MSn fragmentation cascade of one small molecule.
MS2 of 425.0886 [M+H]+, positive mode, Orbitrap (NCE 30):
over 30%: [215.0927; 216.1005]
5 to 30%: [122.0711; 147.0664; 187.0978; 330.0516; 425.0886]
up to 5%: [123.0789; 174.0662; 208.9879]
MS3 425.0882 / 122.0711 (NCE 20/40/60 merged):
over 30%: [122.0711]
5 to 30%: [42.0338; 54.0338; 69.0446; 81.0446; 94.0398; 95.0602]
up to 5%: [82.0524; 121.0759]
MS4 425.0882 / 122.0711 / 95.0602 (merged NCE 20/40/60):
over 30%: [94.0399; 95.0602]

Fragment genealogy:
C18H16F3N4O3S+, minus C12H8F3NO3S gives C6H8N3+, minus CHN gives C5H7N2+
- Molecular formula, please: C18H15F3N4O3S
- Structure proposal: O=S(=O)(NCCn1ccn2nc(-c3ccco3)cc12)c1ccc(C(F)(F)F)cc1
